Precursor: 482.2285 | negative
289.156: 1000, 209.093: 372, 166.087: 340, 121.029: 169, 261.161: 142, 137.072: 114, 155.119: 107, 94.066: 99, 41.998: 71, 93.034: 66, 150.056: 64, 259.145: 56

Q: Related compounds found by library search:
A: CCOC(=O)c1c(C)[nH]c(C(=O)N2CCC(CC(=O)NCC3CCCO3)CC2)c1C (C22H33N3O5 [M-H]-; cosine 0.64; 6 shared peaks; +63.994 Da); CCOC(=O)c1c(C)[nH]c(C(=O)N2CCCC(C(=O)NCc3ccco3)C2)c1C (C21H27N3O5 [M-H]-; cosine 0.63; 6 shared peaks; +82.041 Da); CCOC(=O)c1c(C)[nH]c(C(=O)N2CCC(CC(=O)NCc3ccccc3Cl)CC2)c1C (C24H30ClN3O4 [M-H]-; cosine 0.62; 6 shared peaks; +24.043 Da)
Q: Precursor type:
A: [M-H]-
Q: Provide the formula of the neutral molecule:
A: C26H33N3O6
Q: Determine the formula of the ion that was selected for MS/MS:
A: C26H32N3O6-
Q: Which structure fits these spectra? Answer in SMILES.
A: CCOC(=O)c1c(C)[nH]c(C(=O)N2CCC(C(C)C(=O)NCc3ccc4c(c3)OCO4)CC2)c1C
Q: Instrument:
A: Orbitrap ID-X
Q: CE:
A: NCE 60%
